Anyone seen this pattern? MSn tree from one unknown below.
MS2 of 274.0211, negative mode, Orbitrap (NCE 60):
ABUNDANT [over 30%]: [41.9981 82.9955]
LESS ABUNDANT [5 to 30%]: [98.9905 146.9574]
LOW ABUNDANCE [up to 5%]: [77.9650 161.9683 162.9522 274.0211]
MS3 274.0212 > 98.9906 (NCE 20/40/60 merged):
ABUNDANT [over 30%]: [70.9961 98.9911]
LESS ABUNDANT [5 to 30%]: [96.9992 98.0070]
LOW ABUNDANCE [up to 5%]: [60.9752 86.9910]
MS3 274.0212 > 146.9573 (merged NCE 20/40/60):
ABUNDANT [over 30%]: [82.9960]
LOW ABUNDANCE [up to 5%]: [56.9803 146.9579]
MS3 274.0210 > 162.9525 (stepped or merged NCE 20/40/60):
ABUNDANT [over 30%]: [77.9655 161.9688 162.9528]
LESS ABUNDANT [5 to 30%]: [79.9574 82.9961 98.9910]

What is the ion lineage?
C10H12NO4S2- -(C6H9NO2)-> C4H3O2S2-
1. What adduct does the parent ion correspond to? [M-H]-
2. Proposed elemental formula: C10H13NO4S2
3. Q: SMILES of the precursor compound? CC1(C(=O)NS(=O)(=O)c2cccs2)CCOC1
